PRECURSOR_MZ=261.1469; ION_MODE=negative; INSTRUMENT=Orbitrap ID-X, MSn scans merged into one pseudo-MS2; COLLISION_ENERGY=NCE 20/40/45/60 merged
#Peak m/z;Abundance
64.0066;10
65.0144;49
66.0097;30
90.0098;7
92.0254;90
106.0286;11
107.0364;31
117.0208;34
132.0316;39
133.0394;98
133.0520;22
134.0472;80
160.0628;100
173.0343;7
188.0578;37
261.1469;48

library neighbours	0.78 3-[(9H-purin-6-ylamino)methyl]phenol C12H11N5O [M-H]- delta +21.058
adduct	[M-H]-
candidate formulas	C12H18N6O (-0.1 ppm), C14H21F3O (-1.0 ppm), C12H26N2S2 (+1.7 ppm), C17H20F2 (+3.3 ppm), C9H19FN6O2 (-4.5 ppm); 7 CHNOPSFCl formulas within 5 ppm
formula	C12H18N6O
fragments	160.0628 C7H6N5-; 134.0472 C5H4N5-; 133.0394 C5H3N5-
rdbe	7
smiles	CC(Nc1ncnc2nc[nH]c12)C(=O)NC(C)(C)C
name	N-tert-butyl-2-[(7H-purin-6-yl)amino]propanamide
